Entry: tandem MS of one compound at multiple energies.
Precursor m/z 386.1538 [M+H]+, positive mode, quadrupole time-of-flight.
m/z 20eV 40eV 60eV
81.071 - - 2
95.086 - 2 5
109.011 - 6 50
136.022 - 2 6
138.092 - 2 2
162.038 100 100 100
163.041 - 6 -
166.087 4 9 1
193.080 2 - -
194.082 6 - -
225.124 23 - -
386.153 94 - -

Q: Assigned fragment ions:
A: 225.124 C11H17N2O3+; 162.038 C9H8NS+
Q: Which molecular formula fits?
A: C20H23N3O3S
Q: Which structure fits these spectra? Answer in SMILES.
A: CC(c1nc2ccccc2s1)N(C)C(=O)CN1C(=O)CC2(CCCC2)C1=O
